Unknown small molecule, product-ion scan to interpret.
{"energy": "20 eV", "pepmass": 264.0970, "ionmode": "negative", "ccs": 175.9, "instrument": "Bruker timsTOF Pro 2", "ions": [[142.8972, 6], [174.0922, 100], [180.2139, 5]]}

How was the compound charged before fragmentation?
[M-H]-
Neutral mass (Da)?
265.1038
Composition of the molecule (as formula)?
C10H14F3N3O2
Structure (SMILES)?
NC(=O)NC1(C(=O)NC2CC(C(F)(F)F)C2)CC1
